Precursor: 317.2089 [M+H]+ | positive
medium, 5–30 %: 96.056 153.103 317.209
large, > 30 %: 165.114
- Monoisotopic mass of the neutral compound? 316.2012
- Formula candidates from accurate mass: C16H24N6O (+1.5 ppm), C16H32N2S2 (+2.9 ppm), C21H26F2 (+4.3 ppm), C11H24F4N6 (+5.6 ppm), C18H33ClS (+7.8 ppm); 17 CHNOPSFCl formulas within 10 ppm
- What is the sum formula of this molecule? C16H24N6O
- Can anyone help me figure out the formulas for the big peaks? 165.114 C8H13N4+; 153.103 C8H13N2O+; 96.056 C4H6N3+
- Anyone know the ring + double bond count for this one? 8
- Structure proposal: CN(C)Cc1cc(OC2CCN(Cc3cnn(C)n3)C2)ccn1
- Identify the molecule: dimethyl({[4-({1-[(2-methyl-2H-1,2,3-triazol-4-yl)methyl]pyrrolidin-3-yl}oxy)pyridin-2-yl]methyl})amine
- Instrument: Bruker timsTOF Pro 2
- Which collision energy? 20 eV
- CCS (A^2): 180.1
